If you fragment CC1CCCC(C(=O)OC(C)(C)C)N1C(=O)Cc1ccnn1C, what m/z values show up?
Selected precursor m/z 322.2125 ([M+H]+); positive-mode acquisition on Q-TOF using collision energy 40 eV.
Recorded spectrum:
(81.071,34) <C6H9+>
(95.061,307) <C5H7N2+>
(97.076,29) <C5H9N2+>
(98.097,756) <C6H12N+>
(123.056,354) <C6H7N2O+>
(140.108,26) <C8H14NO+>
(141.066,999)
(142.087,65) <C7H12NO2+>
(144.102,296) <C7H14NO2+>
(220.145,23) <C12H18N3O+>
(238.156,28) <C12H20N3O2+>
(266.151,223) <C13H20N3O3+>
CCS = 181.1
